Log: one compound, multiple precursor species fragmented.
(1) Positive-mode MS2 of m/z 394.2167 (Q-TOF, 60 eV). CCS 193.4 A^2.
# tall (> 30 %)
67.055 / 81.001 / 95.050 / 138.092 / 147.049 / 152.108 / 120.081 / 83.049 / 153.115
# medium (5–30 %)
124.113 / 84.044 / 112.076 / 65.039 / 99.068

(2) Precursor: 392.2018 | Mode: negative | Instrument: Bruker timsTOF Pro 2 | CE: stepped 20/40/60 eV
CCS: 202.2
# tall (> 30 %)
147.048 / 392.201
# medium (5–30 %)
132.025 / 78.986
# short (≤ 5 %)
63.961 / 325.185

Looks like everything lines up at 393.2094 from 394.2167 as [M+H]+, 393.2091 from 392.2018 as [M-H]- neutral.
FORMULA	C20H31N3O3S
FRAGMENTS	from the [M+H]+ precursor, 147.049 C6H11O2S+; 138.092 C8H12NO+; 95.050 C6H7O+; 81.001 CH5O2S+; 67.055 C5H7+
SMILES	CC(CNC(=O)CC1(CS(C)(=O)=O)CC1)N1CCN(c2ccccc2)CC1
